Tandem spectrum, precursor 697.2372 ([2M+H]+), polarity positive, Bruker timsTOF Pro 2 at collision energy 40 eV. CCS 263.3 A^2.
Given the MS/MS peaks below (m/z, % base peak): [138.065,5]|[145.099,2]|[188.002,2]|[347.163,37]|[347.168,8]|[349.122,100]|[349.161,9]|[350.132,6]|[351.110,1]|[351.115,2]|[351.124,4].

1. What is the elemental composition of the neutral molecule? C17H20N2O4S
2. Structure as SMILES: CNS(=O)(=O)c1cc(C(=O)N2CCC(c3ccccc3C)C2)co1
